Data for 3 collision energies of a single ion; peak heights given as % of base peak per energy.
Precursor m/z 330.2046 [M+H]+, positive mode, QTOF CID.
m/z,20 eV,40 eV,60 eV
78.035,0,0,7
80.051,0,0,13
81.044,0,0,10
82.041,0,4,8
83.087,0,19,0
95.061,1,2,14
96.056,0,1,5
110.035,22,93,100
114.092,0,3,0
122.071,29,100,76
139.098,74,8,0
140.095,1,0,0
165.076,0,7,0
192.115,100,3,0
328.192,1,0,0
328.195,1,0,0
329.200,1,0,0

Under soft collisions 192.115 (C10H14N3O+) leads; under hard collisions 110.035 (C4H4N3O+) leads.
Which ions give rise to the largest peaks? 192.115 C10H14N3O+, 139.098 C6H11N4+, 110.035 C4H4N3O+, 95.061 C5H7N2+, 83.087 C6H11+, 81.044 C4H5N2+. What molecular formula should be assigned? C16H23N7O. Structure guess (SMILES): O=C(NCCNc1ncccn1)Nc1ccnn1C1CCCCC1.
